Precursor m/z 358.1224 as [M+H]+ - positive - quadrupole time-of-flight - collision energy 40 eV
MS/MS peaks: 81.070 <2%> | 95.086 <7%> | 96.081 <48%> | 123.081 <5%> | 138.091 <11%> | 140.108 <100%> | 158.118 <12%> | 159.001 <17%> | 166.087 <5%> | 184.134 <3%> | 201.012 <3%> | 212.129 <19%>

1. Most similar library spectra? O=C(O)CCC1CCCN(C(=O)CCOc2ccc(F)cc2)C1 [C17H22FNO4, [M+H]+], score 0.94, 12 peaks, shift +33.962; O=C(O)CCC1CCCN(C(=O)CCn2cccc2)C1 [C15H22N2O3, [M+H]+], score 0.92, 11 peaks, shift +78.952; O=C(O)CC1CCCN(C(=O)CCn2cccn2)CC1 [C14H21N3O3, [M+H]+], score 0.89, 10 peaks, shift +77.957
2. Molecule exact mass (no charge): 357.1143
3. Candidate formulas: C12H25Cl2N5OS (-1.6 ppm), C17H21ClFNO4 (+2.3 ppm), C14H23F3NO2PS (+3.4 ppm); 85 CHNOPSFCl formulas within 10 ppm
4. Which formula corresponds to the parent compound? C17H21ClFNO4
5. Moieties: carboxylic acid, amide, benzene ring, piperidine, aryl fluoride, aryl chloride
6. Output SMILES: C(CC1CCCN(C(=O)CCOc2ccc(F)cc2Cl)C1)C(=O)O
7. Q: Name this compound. 3-{1-[3-(2-chloro-4-fluorophenoxy)propanoyl]piperidin-3-yl}propanoic acid
